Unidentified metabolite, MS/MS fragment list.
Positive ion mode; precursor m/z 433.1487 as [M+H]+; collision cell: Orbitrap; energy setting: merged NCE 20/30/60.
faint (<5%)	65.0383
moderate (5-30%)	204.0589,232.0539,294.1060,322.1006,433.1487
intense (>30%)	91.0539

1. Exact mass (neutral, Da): 432.1420
2. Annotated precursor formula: C24H22FN4OS+
3. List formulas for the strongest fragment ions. 322.1006 C18H16N3OS+, 294.1060 C17H16N3S+, 232.0539 C11H10N3OS+, 204.0589 C10H10N3S+, 91.0539 C7H7+
4. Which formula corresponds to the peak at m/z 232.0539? C11H10N3OS+
5. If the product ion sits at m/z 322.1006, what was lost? C6H6FN
6. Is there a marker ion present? 91.0539 = benzyl/tropylium
7. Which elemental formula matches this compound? C24H21FN4OS
8. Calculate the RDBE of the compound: 16
9. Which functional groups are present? amide; thioether; benzene ring; aryl fluoride
10. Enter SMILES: O=C(CSc1nnc(Cc2ccccc2)n1Cc1ccccc1)Nc1ccc(F)cc1
